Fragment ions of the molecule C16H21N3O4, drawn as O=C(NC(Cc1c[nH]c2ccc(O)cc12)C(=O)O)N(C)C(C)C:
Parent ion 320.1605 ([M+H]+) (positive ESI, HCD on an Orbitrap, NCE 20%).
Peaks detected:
m/z = 43.0543, 58.0288, 74.0964, 100.0757, 175.0866, 201.0658, 247.0712, 274.1552, 320.1595
INTENSITY = 22, 427, 183, 629, 1000, 77, 27, 102, 42
annotation = C3H7+, C2H4NO+, C4H12N+, C5H10NO+, C10H11N2O+, C11H9N2O2+, C12H11N2O4+, C15H20N3O2+, C16H22N3O4+
